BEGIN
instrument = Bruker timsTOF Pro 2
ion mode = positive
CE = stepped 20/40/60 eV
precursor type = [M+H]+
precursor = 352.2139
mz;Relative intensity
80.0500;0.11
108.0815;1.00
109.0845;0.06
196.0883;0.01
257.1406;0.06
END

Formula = C20H25N5O
Smiles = CCn1cccc1CN1CC(OC)CC1c1nc(-c2cccnc2)c[nH]1
Name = 3-{2-[(2S,4R)-1-[(1-ethyl-1H-pyrrol-2-yl)methyl]-4-methoxypyrrolidin-2-yl]-1H-imidazol-4-yl}pyridine
